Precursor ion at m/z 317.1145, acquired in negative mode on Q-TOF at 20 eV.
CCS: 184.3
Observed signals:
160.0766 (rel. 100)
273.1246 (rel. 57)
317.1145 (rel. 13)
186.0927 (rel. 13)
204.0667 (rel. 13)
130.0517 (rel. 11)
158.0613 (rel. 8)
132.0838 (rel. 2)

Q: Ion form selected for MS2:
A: [M-H]-
Q: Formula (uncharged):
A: C16H18N2O5
Q: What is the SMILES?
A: CN1C(=O)CC(C(=O)N2CCOCC2C(=O)O)c2ccccc21
